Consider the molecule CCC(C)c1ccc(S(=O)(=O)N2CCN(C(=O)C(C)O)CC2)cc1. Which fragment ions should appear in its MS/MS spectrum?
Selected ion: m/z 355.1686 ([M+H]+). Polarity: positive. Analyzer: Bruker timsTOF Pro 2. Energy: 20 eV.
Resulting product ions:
s (> 30 %) at m/z 283.148 355.169.
m (5–30 %) at m/z 337.158 285.146.
CCS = 186.6
